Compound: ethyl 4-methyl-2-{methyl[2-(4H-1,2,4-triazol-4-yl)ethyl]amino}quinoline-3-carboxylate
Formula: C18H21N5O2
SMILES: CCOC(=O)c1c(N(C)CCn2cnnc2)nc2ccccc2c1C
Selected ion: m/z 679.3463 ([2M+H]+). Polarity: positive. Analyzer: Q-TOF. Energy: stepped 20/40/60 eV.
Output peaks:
243.1133 (30%)
271.1454 (100%)
271.1534 (26%)
